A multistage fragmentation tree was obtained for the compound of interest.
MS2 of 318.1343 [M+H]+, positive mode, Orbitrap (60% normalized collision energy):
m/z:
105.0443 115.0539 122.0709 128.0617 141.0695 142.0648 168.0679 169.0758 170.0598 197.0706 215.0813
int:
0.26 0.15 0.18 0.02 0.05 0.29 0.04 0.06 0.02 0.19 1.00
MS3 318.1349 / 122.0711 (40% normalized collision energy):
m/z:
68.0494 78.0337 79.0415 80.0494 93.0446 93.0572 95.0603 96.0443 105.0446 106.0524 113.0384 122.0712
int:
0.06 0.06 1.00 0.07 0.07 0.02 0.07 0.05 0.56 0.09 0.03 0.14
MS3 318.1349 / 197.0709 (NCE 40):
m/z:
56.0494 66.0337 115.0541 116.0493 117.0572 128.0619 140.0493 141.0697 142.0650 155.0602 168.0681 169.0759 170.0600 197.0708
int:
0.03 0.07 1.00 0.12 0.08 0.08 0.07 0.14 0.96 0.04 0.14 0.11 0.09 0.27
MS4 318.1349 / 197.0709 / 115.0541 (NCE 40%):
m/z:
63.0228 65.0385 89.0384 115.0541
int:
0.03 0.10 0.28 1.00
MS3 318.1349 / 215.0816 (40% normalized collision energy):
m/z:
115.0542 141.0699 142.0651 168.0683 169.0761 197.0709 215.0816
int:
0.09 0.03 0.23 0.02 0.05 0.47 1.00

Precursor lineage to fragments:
C18H16N5O+, minus C12H8N2O gives C6H8N3+
C18H16N5O+, minus C6H7N3 gives C12H9N2O+
C18H16N5O+, minus C8H7 gives C10H9N5O+
Formula: C18H15N5O
Smiles: O=C(NN=Cc1cccnc1)c1[nH]nc2c1CCc1ccccc1-2
Name: N'-(3-pyridinylmethylene)-4,5-dihydro-1H-benzo[g]indazole-3-carbohydrazide
